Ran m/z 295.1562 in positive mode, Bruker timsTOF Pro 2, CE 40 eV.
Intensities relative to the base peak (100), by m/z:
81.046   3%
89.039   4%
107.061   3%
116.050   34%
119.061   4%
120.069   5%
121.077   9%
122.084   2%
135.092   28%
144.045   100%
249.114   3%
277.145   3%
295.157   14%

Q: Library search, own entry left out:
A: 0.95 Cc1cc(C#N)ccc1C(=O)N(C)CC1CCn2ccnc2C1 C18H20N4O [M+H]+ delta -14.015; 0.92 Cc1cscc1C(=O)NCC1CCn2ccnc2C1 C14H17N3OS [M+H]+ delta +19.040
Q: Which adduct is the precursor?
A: [M+H]+
Q: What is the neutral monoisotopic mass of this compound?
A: 294.1481
Q: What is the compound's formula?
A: C17H18N4O
Q: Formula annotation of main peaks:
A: 144.045 C9H6NO+, 135.092 C8H11N2+, 116.050 C8H6N+
Q: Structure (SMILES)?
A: Cc1cc(C#N)ccc1C(=O)NCC1CCn2ccnc2C1
Q: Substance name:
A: 4-cyano-N-({5H,6H,7H,8H-imidazo[1,2-a]pyridin-7-yl}methyl)-2-methylbenzamide
